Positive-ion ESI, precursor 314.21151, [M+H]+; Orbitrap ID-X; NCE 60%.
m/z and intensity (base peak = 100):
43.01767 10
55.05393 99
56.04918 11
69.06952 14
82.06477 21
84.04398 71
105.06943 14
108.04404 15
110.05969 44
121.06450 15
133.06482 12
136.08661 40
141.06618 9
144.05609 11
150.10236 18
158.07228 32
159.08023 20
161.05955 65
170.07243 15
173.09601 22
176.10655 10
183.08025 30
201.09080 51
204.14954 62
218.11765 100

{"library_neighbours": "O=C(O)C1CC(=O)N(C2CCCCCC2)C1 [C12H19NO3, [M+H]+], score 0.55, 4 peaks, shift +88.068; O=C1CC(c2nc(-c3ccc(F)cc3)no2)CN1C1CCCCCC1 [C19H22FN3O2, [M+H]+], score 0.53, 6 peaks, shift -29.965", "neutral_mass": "313.2042", "candidate_formulas": "C20H27NO2 (+0.2 ppm), C10H25F2N7O2 (+1.4 ppm), C15H28ClN5 (+2.9 ppm); 9 CHNOPSFCl formulas within 5 ppm", "formula": "C20H27NO2", "rdbe": "8", "smiles": "COc1ccc(C2CC(=O)C=C(NC3CCCCCC3)C2)cc1"}
